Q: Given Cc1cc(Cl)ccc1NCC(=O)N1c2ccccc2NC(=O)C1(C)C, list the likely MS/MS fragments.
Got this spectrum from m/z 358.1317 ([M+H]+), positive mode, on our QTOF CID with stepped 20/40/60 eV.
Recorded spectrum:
154.0425 [100]
177.1029 [10]
125.0155 [9]
149.1080 [8]
91.0543 [6]
118.0652 [4]
119.0728 [4]
89.0383 [2]
CCS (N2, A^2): 187.2
